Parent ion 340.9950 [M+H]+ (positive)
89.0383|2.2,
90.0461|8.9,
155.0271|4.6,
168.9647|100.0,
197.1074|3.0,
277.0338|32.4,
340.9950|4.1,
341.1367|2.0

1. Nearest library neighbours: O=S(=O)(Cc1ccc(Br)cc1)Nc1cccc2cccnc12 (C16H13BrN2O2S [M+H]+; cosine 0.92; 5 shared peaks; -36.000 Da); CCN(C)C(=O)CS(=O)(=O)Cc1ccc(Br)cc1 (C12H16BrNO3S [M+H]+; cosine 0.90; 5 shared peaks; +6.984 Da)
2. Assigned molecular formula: C13H13BrN2O2S
3. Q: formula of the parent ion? C13H14BrN2O2S+
4. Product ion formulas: 168.9647 C7H6Br+; 155.0271 C6H7N2OS+; 90.0461 C7H6+
5. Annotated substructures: sulfonamide; benzene ring; pyridine; aryl bromide
6. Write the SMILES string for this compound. c1cc(CS(=O)(=O)Nc2ccc(C)cn2)ccc1Br
7. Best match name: (4-bromophenyl)-N-(5-methyl-2-pyridinyl)methanesulfonamide
8. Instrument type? Orbitrap ID-X
9. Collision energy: NCE 20/30/60 merged
